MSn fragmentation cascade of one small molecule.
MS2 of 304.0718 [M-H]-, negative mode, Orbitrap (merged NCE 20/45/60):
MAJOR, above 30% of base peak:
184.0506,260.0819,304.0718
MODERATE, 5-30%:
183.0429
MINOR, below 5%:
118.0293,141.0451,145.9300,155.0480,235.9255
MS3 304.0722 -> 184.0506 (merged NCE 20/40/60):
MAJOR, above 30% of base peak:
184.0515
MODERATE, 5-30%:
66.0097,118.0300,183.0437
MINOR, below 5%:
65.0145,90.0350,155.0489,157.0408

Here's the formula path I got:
C17H10N3O3- -(C7H4O2)-> C10H6N3O-
1. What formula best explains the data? C17H11N3O3
2. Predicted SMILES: O=C(O)c1cccc(Nc2ncnc3c2oc2ccccc23)c1
